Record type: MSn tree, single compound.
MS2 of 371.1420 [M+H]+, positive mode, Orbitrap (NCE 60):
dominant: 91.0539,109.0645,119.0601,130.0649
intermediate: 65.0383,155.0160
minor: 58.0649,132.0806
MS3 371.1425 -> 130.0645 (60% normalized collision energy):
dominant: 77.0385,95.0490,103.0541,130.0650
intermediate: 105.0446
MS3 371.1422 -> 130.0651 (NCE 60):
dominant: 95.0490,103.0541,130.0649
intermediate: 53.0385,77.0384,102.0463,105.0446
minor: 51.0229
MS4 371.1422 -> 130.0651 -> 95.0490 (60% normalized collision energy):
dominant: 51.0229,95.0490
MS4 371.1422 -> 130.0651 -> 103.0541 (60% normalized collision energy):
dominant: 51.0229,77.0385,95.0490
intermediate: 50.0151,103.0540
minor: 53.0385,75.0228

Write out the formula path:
C20H23N2O3S+ -(C11H15NO3S)-> C9H8N+ -(CHN)-> C8H7+
1. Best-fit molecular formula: C20H22N2O3S
2. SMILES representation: Cc1ccc(S(=O)(=O)N2Cc3ccccc3CC2C(=O)N2CCC2)cc1
